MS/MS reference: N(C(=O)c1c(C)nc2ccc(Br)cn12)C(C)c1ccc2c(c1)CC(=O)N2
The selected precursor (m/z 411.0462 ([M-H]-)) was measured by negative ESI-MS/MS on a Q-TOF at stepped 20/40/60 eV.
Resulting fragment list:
S (> 30 %) at m/z 158.061 [C10H8NO-]; 208.971 [C8H6BrN2-]; 411.045 [C19H16BrN4O2-]; 78.919 [Br-].
W (≤ 5 %) at m/z 201.065 [C11H9N2O2-]; 157.052.
CCS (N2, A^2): 193.5
